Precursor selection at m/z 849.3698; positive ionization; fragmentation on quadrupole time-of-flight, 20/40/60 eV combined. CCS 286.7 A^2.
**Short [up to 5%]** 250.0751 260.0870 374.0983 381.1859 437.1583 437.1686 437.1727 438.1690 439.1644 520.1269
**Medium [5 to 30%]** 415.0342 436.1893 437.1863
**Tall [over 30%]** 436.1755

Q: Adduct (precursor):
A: [2M+Na]+
Q: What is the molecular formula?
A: C21H27N5O2S
